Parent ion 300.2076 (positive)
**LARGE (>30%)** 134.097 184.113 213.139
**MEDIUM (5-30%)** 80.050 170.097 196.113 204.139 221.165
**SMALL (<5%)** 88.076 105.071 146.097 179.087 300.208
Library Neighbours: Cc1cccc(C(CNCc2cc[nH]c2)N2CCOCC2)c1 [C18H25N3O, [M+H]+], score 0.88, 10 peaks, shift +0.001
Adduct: [M+H]+
Candidate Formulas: C10H27ClFN7 (+0.9 ppm), C18H25N3O (+1.9 ppm), C8H23F2N9O (+3.2 ppm), C13H25F4N3 (+6.2 ppm); 11 CHNOPSFCl formulas within 10 ppm
Formula: C18H25N3O
Fragments: 221.165 C13H21N2O+; 213.139 C14H17N2+; 184.113 C13H14N+; 134.097 C9H12N+; 80.050 C5H6N+
Neutral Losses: C4H9NO (morpholine) to 213.139
Smiles: Cc1ccc(C(CNCc2cc[nH]c2)N2CCOCC2)cc1
Instrument: Bruker timsTOF Pro 2
Collision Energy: 20 eV
Ccs: 171.3
